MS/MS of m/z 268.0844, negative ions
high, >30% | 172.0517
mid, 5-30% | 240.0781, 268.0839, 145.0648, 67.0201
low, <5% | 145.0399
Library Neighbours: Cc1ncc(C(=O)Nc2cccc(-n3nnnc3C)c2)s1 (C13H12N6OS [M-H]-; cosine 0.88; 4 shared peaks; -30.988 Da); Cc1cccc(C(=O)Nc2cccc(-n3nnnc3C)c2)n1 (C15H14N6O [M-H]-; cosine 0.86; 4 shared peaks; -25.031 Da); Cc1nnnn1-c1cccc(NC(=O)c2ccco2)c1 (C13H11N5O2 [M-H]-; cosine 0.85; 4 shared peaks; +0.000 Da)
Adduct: [M-H]-
Formula: C13H11N5O2
Fragments: 67.0201 C4H3O-
Rdbe: 11
Smiles: Cc1c(NC(=O)c2ccco2)cccc1-n1cnnn1
Instrument: Bruker timsTOF Pro 2
Collision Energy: 20 eV
Ccs: 160.7
